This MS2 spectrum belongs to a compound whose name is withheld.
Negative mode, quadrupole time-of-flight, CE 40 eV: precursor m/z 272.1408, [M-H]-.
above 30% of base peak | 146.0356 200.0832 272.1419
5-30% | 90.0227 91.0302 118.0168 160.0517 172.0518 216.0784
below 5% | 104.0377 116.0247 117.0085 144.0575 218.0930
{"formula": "C15H19N3O2", "smiles": "C1CC(OCC2CC2)CN(C(=O)c2c[nH]c(C#N)c2)C1"}
